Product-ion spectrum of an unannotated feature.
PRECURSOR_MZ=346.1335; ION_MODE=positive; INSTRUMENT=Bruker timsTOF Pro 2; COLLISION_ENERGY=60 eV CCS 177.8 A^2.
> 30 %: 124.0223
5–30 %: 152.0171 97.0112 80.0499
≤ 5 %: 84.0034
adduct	[M+H]+
formula	C16H19N5O2S
smiles	COc1ccnc(N2CCN(C(=O)c3cnc(C4CC4)s3)CC2)n1
